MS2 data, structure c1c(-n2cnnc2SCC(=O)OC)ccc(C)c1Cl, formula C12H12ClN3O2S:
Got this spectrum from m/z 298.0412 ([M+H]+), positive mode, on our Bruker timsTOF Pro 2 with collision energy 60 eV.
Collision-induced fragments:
> mass=89.039, height=37 (C7H5+)
> mass=125.016, height=100 (C7H6Cl+)
> mass=131.061, height=34
> mass=142.066, height=38
> mass=145.076, height=43
> mass=183.999, height=35
> mass=196.994, height=66
> mass=224.005, height=65 (C9H7ClN3S+)
